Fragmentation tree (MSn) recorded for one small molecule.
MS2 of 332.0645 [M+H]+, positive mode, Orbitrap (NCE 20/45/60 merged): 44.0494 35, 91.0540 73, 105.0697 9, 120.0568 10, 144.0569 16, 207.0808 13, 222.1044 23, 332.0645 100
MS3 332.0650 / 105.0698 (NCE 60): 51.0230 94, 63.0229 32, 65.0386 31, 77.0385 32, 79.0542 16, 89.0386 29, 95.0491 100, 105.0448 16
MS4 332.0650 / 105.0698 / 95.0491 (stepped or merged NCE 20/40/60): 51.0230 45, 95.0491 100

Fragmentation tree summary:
C17H19BrNO+, minus C9H10BrNO gives C8H9+
Formula:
C17H18BrNO
Chemical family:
Organoheterocyclic compounds > Benzazepines
Predicted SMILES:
c1c(O)c(Br)cc2c1C(c1ccccc1)CN(C)CC2
